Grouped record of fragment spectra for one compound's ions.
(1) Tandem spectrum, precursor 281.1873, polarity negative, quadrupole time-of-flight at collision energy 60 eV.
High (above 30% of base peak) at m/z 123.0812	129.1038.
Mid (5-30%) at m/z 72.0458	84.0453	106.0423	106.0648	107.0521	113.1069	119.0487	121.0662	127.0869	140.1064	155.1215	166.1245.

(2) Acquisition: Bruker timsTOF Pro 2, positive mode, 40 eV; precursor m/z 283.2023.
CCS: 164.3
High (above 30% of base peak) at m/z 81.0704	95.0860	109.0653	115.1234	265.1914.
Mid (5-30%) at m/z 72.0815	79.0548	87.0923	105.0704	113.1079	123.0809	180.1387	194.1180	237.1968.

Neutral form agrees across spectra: 282.1946 from 281.1873 as [M-H]-, 282.1950 from 283.2023 as [M+H]+.
Formula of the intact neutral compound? C15H26N2O3. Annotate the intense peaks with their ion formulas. from the [M+H]+ precursor, 265.1914 C15H25N2O2+, 115.1234 C6H15N2+, 109.0653 C7H9O+, 95.0860 C7H11+, 81.0704 C6H9+. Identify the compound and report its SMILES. CN1CCCN(C(=O)CC2(CC(=O)O)CCCC2)CC1.
